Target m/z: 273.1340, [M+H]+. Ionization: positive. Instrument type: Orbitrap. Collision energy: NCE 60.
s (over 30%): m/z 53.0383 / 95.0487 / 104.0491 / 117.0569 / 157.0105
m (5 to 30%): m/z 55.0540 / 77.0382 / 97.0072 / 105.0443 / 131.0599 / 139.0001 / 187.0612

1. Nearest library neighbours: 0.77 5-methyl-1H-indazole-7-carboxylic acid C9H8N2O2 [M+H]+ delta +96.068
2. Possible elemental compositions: C14H16N4O2 (-2.2 ppm), C13H20O6 (+2.7 ppm), C6H18ClFN8O (-3.3 ppm); 9 CHNOPSFCl formulas within 5 ppm
3. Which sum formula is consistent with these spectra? C14H16N4O2
4. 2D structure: n1nc(NC(=O)C(OC)C2CC2)cn1-c1ccccc1
